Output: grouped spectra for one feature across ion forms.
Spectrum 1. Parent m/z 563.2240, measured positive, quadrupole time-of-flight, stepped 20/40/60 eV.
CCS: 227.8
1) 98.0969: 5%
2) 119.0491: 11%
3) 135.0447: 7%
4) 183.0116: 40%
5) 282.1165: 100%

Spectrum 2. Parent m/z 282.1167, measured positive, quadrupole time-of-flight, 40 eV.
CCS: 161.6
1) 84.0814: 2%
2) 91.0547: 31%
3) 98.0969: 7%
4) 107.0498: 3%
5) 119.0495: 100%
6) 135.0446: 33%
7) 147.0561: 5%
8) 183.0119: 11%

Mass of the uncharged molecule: 281.1084 from 563.2240 as [2M+H]+, 281.1094 from 282.1167 as [M+H]+.
- Top-ranked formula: C14H19NO3S
- Dominant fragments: from the [2M+H]+ precursor, 282.1165 C14H20NO3S+; 183.0116 C8H7O3S+; 119.0491 C8H7O+; 98.0969 C6H12N+
- Assigned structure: C1COc2ccc(S(=O)(=O)N3CCCC(C)C3)cc21
